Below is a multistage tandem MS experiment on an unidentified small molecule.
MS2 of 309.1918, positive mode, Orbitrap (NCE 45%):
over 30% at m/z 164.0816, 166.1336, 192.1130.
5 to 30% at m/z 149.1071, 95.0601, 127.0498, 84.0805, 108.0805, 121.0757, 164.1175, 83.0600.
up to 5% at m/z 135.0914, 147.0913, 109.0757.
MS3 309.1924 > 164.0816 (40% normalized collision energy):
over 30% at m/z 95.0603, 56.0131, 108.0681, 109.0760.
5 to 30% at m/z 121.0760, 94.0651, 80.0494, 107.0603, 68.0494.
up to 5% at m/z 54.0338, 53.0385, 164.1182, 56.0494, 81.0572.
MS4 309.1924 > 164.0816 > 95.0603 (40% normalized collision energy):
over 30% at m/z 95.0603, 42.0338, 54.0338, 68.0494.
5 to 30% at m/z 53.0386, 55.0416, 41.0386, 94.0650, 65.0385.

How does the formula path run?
C15H25N4O3+ -(C7H15NO2)-> C8H10N3O+ -(C3H3NO)-> C5H7N2+
- Ion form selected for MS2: [M+H]+
- Elemental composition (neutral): C15H24N4O3
- Which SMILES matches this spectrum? Cn1cncc1C1CCN(C(=O)NCC2COCCO2)CC1
